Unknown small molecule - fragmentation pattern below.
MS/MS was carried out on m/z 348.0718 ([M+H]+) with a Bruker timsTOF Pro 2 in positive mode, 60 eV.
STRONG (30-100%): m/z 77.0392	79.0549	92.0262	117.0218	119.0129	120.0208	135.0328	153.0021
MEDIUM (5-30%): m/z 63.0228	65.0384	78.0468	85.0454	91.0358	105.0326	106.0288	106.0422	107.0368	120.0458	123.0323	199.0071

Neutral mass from [M+H]+: 348.0718 - 1.0073 = 347.0645 Da.
Accurate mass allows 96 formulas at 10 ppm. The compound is C14H15F2NO5S (+1.8 ppm, 7 rings plus double bonds).
Interpretation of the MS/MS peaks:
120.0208 C7H4O2+, loss of C7H12F2NO3S
119.0129 C7H3O2+, loss of C7H13F2NO3S
107.0368 C6H5NO+, loss of C8H11F2O4S
105.0326 C7H5O+, loss of C7H11F2NO4S; benzoyl
92.0262 C6H4O+, loss of C8H12F2NO4S
85.0454 C5H6F+, loss of C9H10FNO5S
63.0228 C5H3+, loss of C9H13F2NO5S
Parts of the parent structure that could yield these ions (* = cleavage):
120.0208 *c1cc(*)cc(C(=O)O)c1
119.0129 *c1cc(*)cc(C(=O)O)c1
The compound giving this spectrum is 3-[2-(3,3-difluorocyclobutyl)acetamido]-5-methanesulfonylbenzoic acid, C14H15F2NO5S, SMILES CS(=O)(=O)c1cc(NC(=O)CC2CC(F)(F)C2)cc(C(=O)O)c1.
